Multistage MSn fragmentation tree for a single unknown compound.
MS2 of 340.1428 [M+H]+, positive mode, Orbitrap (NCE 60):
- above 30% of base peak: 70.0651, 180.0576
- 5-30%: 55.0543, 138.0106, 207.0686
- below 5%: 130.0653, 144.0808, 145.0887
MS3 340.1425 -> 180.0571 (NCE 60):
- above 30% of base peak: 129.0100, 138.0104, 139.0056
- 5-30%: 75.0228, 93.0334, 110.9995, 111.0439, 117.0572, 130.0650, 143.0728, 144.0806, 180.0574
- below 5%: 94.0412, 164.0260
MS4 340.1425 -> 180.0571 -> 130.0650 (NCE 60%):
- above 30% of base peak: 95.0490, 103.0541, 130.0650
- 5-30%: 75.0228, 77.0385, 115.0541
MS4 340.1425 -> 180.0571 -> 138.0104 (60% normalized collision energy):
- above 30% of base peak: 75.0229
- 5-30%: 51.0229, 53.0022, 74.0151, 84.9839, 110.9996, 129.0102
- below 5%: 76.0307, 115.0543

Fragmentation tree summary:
C16H23ClN3O3+ -(C6H12N2O3)-> C10H11ClN+ -(CH3Cl)-> C9H8N+
C16H23ClN3O3+ -(C6H12N2O3)-> C10H11ClN+ -(C3H6)-> C7H5ClN+
Formula	C16H22ClN3O3
Smiles	CCC(CO)NC(=O)NC1CCCN(c2ccccc2Cl)C1=O
